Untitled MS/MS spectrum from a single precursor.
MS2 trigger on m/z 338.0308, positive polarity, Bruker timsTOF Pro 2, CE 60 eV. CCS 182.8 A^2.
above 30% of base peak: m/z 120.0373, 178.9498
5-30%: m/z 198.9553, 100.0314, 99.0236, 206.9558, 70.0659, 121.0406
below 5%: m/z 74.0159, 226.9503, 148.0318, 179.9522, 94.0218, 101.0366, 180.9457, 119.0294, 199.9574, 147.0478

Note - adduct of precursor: [M+H]+. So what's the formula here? C14H13BrFN3O. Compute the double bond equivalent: 9. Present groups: primary amine, benzene ring, aryl fluoride, aryl bromide. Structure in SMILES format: NC1(c2noc(C=Cc3cc(Br)ccc3F)n2)CCC1. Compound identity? 1-{5-[2-(5-bromo-2-fluorophenyl)ethenyl]-1,2,4-oxadiazol-3-yl}cyclobutan-1-amine.
